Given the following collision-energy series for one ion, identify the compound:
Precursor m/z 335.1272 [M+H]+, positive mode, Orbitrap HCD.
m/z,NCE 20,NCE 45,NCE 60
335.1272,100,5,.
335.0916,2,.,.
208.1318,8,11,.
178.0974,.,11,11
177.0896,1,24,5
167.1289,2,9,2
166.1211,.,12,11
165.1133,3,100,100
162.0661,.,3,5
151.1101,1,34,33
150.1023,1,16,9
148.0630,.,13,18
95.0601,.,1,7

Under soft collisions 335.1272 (C16H20ClN4O2+) leads; under hard collisions 165.1133 (C8H13N4+) leads.
1. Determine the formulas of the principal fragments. 208.1318 C10H16N4O+; 178.0974 C9H12N3O+; 166.1211 C8H14N4+; 165.1133 C8H13N4+; 151.1101 C8H13N3+; 150.1023 C8H12N3+
2. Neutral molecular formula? C16H19ClN4O2
3. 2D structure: C(Oc1ccc(Cl)cc1)C(=O)NCc1cc(C)nc(N(C)C)n1
